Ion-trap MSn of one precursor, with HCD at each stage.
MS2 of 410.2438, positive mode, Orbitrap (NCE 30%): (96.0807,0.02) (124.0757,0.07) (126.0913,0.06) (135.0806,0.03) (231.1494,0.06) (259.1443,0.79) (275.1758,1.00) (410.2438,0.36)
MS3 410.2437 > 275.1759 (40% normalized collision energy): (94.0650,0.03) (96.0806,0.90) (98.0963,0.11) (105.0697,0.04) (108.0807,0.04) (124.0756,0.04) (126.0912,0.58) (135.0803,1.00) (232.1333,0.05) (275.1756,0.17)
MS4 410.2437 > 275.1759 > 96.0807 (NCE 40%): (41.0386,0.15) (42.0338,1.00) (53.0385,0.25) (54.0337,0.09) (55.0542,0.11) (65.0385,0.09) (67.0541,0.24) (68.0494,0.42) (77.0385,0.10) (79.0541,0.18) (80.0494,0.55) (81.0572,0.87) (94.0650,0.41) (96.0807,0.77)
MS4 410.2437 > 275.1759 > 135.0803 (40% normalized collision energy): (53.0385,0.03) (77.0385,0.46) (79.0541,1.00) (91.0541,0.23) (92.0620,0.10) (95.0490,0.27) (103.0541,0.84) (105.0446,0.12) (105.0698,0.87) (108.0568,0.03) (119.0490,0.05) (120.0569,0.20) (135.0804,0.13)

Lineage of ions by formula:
C24H32N3O3+ -(C8H9NO)-> C16H23N2O2+ -(C10H13NO2)-> C6H10N+
C24H32N3O3+ -(C8H9NO)-> C16H23N2O2+ -(C7H12N2O)-> C9H11O+
Q: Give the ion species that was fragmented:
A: [M+H]+
Q: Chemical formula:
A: C24H31N3O3
Q: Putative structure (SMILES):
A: COc1ccc(CCNC(=O)C2CCN(CC(=O)Nc3ccc(C)cc3)CC2)cc1
